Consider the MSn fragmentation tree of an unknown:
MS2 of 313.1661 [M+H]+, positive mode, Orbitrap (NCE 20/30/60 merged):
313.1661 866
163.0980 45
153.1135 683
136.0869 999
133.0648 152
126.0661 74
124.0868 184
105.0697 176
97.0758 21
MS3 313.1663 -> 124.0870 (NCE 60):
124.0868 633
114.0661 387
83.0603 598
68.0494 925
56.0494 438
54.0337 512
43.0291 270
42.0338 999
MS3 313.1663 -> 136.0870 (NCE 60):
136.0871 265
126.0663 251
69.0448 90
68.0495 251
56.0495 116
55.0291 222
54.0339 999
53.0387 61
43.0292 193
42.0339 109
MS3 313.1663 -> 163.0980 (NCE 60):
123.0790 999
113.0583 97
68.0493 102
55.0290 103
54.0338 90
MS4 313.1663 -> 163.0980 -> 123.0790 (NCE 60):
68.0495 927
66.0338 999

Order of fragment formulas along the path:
C17H21N4O2+ -(C11H11NO2)-> C6H10N3+
C17H21N4O2+ -(C10H11NO2)-> C7H10N3+
C17H21N4O2+ -(C9H10O2)-> C8H11N4+ -(C2H2N)-> C6H9N3+
- Elemental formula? C17H20N4O2
- Deduced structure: n12c(nnc1CCNC(=O)C1CCOc3ccccc31)CCC2
